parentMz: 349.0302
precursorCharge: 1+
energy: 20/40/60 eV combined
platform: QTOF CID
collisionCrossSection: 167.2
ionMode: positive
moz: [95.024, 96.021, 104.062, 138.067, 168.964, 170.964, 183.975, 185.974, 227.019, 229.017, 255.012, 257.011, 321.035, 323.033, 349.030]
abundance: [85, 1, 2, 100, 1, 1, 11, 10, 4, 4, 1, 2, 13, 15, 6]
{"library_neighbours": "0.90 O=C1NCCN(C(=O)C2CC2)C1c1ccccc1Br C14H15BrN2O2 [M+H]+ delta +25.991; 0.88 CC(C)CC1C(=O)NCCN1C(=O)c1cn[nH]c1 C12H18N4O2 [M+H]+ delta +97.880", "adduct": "[M+H]+", "formula": "C14H13BrN4O2", "rdbe": "10", "smiles": "O=C1NCCN(C(=O)c2cn[nH]c2)C1c1ccccc1Br"}
